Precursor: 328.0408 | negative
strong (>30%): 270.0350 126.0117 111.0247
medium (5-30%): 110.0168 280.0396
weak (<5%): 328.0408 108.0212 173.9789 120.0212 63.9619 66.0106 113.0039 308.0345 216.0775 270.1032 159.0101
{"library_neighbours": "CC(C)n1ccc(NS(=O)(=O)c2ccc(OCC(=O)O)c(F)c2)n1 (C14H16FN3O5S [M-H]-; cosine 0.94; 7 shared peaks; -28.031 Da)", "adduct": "[M-H]-", "formula": "C12H12FN3O5S", "fragments": "280.0396 C11H10N3O4S-, 270.0350 C10H9FN3O3S-, 111.0247 C6H4FO-", "smiles": "Cn1ccc(NS(=O)(=O)c2ccc(OCC(=O)O)c(F)c2)n1", "name": "2-{2-fluoro-4-[(1-methyl-1H-pyrazol-3-yl)sulfamoyl]phenoxy}acetic acid", "instrument": "Orbitrap ID-X", "collision_energy": "stepped or merged NCE 15/20/60"}
